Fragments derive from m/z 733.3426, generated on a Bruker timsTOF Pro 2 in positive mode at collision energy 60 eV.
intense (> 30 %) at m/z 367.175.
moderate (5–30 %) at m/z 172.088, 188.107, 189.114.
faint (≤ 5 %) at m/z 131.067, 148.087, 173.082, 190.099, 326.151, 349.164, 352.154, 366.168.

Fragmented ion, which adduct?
[2M+H]+
Elemental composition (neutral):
C18H21F3N4O
Formula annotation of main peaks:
189.114 C10H13N4+
Compound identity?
rac-(1R,2R)-N-{3-[(1-methyl-1H-pyrazol-4-yl)amino]phenyl}-2-(trifluoromethyl)cyclohexane-1-carboxamide
Structure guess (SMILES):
Cn1cc(Nc2cccc(NC(=O)C3CCCCC3C(F)(F)F)c2)cn1
